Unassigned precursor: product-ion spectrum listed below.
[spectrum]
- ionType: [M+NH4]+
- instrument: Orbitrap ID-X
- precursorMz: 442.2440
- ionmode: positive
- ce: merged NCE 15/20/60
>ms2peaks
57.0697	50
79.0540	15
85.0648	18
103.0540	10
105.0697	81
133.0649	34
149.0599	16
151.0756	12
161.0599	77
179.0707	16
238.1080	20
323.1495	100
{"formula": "C22H32O8", "smiles": "CC(=O)OC1CC2C(COC(=O)CC(C)C)=COC(OC(=O)CC(C)C)C2C12CO2", "name": "Didrovaltrate", "main_family": "Caprifoliaceae"}
